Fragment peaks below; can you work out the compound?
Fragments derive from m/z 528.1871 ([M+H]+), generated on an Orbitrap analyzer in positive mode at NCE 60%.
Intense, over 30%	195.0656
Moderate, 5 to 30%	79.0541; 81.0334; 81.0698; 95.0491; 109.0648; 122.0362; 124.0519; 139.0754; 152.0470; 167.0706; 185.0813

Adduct [M+H]+ -> M = 528.1871 - 1.0073 = 527.1798 Da
Accurate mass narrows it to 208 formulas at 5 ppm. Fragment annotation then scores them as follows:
C20H29N7O8S 0.0 ppm, 100%
C28H33NO5S2 -0.4 ppm, 100%
C27H29NO10 +1.3 ppm, 100%
Candidate C27H29NO10 preferred (+1.3 ppm, RDBE 14); candidates such as C20H29N7O8S achieve the same coverage only with more heteroatom kinds.
Proposed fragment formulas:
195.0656 C10H11O4+, loss of C17H19NO6
185.0813 C9H13O4+, loss of C18H17NO6
167.0706 C9H11O3+, loss of C18H19NO7
152.0470 C8H8O3+, loss of C19H22NO7
139.0754 C8H11O2+, loss of C19H19NO8
124.0519 C7H8O2+, loss of C20H22NO8
109.0648 C7H9O+, loss of C20H21NO9
What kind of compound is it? Benzoic acids and derivatives
Top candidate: Pirozadil, C27H29NO10, SMILES O(C)c1cc(C(=O)OCc2cccc(COC(=O)c3cc(OC)c(OC)c(OC)c3)n2)cc(OC)c1OC
